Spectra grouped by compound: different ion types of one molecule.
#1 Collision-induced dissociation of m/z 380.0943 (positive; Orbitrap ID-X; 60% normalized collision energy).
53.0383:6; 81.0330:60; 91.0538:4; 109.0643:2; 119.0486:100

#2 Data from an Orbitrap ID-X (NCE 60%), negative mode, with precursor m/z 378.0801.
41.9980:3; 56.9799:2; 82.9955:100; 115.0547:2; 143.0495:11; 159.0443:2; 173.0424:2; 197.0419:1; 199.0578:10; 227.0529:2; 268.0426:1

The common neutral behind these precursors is 379.0870 from 380.0943 as [M+H]+; 379.0874 from 378.0801 as [M-H]-.
1. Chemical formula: C21H17NO4S
2. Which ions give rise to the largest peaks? from the [M-H]- precursor, 199.0578 C13H11S-; 82.9955 C4H3S-
3. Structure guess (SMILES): Cc1ccc(C(O)=C2C(=O)C(=O)N(Cc3ccco3)C2c2cccs2)cc1
